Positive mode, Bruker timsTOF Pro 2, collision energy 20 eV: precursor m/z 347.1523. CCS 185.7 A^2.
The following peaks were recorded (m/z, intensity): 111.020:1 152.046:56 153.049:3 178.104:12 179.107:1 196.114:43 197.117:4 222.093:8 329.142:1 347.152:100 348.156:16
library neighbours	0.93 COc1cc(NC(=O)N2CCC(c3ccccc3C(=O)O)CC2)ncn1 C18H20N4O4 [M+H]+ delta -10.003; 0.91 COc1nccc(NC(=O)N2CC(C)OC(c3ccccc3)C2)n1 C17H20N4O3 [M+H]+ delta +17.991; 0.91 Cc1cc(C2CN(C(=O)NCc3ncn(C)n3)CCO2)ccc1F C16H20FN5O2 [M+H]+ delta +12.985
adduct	[M+H]+
neutral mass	346.1441
candidate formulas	C17H19FN4O3 (+2.6 ppm), C17H28ClO3P (-4.1 ppm), C14H23ClF4N2O (+4.4 ppm); 70 CHNOPSFCl formulas within 10 ppm
formula	C17H19FN4O3
fragments	222.093 C12H13FNO2+; 196.114 C11H15FNO+; 178.104 C11H13FN+
smiles	C(=O)(Nc1cc(OC)ncn1)N1CC(C)OC(c2ccc(F)cc2)C1
